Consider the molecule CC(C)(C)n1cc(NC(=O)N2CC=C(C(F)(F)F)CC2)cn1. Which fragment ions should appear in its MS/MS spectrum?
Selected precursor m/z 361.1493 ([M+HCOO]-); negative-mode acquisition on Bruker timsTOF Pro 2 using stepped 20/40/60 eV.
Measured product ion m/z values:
S, over 30%: 110.0403 [C6H5FN-]	130.0471 [C6H6F2N-]	130.0507 | M, 5 to 30%: 315.1407 [C14H18F3N4O-]
Ion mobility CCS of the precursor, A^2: 188.6
